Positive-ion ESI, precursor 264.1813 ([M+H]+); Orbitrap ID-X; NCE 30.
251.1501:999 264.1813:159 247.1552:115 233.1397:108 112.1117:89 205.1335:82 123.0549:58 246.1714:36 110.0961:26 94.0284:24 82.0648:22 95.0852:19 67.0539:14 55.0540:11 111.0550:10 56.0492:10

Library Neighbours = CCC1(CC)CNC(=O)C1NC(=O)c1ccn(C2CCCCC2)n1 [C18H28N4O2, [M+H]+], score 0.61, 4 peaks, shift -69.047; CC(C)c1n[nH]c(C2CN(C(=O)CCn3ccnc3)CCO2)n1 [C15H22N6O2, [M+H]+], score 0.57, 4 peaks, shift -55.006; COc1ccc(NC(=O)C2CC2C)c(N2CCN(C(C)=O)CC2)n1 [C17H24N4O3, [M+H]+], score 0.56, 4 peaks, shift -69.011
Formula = C13H21N5O
Smiles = CNC(=O)c1ccc(N2CCC(CCN)CC2)nn1
